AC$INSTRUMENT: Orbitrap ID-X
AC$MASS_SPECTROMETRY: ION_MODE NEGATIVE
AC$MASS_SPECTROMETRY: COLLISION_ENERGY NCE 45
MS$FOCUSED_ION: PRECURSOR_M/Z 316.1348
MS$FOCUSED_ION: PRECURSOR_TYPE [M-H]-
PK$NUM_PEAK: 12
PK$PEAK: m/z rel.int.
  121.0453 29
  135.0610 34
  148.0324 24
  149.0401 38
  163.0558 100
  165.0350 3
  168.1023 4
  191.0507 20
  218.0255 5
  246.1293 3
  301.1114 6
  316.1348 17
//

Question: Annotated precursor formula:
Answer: C18H19FNO3-
Question: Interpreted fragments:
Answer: 301.1114 C17H16FNO3-; 218.0255 C11H5FNO3-; 168.1023 C9H14NO2-; 135.0610 C9H8F-; 121.0453 C8H6F-
Question: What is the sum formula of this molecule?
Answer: C18H20FNO3
Question: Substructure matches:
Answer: lactam, ketone, benzene ring, aryl fluoride
Question: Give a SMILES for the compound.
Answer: CC(=O)C1=C(O)C(=O)N(C2CCCCC2)C1c1ccc(F)cc1
